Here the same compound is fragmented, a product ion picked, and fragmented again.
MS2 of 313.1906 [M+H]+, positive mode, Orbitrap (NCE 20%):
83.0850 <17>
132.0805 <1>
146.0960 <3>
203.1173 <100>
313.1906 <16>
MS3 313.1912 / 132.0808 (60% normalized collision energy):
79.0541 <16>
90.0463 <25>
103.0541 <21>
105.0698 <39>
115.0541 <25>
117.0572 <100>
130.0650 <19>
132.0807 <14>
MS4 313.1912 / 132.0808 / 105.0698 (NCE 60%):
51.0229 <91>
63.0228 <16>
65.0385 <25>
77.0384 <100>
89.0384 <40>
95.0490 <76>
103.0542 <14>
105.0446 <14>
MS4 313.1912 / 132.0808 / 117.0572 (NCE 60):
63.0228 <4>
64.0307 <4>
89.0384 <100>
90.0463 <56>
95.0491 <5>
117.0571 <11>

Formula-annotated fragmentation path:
C19H25N2O2+, minus C10H15NO2 gives C9H10N+, minus CHN gives C8H9+
C19H25N2O2+, minus C10H15NO2 gives C9H10N+, minus CH3 gives C8H7N+
Formula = C19H24N2O2
Smiles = O=C(C1CCCCC1)N1CC(=O)N2CCc3ccccc3C2C1
Name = Praziquantel
